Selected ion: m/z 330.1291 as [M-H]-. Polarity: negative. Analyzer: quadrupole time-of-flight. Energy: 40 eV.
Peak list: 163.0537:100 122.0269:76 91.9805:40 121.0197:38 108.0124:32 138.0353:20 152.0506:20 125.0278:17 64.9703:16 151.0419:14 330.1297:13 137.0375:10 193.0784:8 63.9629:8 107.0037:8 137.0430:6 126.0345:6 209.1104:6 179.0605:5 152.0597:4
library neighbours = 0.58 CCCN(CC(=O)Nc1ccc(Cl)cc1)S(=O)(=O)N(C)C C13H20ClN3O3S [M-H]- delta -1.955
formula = C14H22FN3O3S
fragments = 163.0537 C5H11N2O2S-; 108.0124 C2H6NO2S-; 91.9805 CH2NO2S-
groups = methoxy, aniline nitrogen, sulfonamide, benzene ring, piperazine, aryl fluoride
smiles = CCCNS(=O)(=O)N1CCN(c2ccc(F)cc2OC)CC1
name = 4-(4-fluoro-2-methoxyphenyl)-N-propylpiperazine-1-sulfonamide
